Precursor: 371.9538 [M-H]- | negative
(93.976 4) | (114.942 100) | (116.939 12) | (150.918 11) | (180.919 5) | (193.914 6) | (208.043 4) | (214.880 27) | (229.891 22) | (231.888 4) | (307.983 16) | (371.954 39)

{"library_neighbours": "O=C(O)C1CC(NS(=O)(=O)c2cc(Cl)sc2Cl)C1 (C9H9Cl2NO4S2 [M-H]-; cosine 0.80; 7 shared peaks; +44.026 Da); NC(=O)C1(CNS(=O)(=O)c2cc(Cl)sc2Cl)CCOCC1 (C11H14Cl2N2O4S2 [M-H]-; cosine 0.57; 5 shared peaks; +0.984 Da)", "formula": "C11H13Cl2NO5S2", "fragments": "307.983 C10H11ClNO4S2-; 229.891 C4H2Cl2NO2S2-; 214.880 C4HCl2O2S2-; 150.918 C4HCl2S-; 114.942 C4ClS-", "groups": "carboxylic acid, sulfonamide, thiophene, aryl chloride", "smiles": "s1c(Cl)cc(S(=O)(=O)NC(CC2CCOC2)C(=O)O)c1Cl", "instrument": "Bruker timsTOF Pro 2", "collision_energy": "stepped 20/40/60 eV", "ccs": "173.0"}
